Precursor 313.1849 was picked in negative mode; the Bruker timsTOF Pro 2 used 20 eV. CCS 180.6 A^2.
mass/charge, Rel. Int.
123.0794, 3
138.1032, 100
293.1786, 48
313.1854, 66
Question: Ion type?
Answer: [M-H]-
Question: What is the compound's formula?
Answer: C15H24F2N4O
Question: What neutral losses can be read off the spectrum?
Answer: FH (hydrogen fluoride) to 293.1786
Question: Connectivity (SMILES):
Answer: CC(C)c1nn(C)cc1NC(=O)NCCC1CCC(F)(F)C1
